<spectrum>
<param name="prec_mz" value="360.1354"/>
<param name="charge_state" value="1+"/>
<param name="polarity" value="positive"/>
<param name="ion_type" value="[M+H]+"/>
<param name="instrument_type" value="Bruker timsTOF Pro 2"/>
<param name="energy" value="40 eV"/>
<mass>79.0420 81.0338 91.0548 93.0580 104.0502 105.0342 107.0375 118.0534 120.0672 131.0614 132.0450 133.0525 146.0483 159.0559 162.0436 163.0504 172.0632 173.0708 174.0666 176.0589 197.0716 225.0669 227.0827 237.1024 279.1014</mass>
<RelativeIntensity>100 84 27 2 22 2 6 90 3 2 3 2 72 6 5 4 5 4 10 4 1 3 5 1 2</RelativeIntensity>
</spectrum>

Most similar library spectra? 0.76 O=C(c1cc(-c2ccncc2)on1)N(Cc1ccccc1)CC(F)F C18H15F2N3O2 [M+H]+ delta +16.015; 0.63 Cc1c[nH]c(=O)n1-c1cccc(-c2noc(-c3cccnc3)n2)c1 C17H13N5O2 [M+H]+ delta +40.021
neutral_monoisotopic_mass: 359.1270
Formula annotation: C21H17N3O3
Moieties: amide, benzene ring, pyridine, furan
Give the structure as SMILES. O=C(c1cc(-c2ccncc2)on1)N(Cc1ccccc1)Cc1ccco1
